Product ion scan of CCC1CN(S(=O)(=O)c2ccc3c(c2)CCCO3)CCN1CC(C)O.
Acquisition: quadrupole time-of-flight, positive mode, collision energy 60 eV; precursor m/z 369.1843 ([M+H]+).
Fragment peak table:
72.0814	0.094
79.0548	0.069
84.0686	0.156
84.0812	0.184
105.0704	0.152
125.1080	0.185
127.1237	1.000
128.1072	0.069
133.0653	0.145
143.1186	0.135
149.0601	0.079
Collision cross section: 189.7
